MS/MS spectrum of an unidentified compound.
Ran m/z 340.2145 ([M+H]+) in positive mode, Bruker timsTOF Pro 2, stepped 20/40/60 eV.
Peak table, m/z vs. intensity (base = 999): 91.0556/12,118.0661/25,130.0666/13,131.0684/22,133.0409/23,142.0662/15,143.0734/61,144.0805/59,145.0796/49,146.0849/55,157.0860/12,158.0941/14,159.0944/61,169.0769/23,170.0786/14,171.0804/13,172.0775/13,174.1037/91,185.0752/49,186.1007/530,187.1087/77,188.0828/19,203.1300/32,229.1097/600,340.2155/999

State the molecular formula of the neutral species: C19H25N5O. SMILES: Cc1cc(C)n(-c2ccc(CNC(=O)NCC3CC=CCC3)cn2)n1.
